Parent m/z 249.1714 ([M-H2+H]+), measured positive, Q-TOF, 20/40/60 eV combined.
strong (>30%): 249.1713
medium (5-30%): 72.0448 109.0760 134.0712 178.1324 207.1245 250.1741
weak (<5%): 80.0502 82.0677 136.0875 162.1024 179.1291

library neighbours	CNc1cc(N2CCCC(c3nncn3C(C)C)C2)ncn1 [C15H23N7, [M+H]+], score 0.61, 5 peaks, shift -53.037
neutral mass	250.1794
formula	C13H22N4O
precursor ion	C13H21N4O+
fragments	207.1245 C10H15N4O+; 178.1324 C10H16N3+; 134.0712 C7H8N3+; 109.0760 C6H9N2+; 80.0502 C5H6N+; 72.0448 C3H6NO+
groups	amide, tertiary amine, pyrazole
smiles	CCCN1CCc2c(cnn2C)C1C(=O)N(C)C
